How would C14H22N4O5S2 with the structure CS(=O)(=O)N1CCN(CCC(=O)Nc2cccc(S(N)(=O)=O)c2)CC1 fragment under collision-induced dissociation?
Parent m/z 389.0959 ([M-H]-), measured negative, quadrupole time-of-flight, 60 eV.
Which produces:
171.024:100 197.003:77 107.061:46 93.997:37 79.982:26 225.035:20 155.006:15 78.973:15 118.029:13 181.993:9 119.060:8 170.017:5 225.031:5 183.023:4 225.050:4
CCS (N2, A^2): 183.2
